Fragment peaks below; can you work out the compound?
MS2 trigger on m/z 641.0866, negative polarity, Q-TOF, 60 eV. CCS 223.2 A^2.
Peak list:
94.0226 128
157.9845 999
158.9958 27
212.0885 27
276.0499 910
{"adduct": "[2M-H]-", "formula": "C15H12FNO4S", "groups": "carboxylic acid; aniline nitrogen; sulfonamide; benzene ring; aryl fluoride", "smiles": "O=C(O)c1ccc(S(=O)(=O)N2CCc3ccccc32)cc1F", "name": "4-(2,3-dihydro-1H-indole-1-sulfonyl)-2-fluorobenzoic acid"}
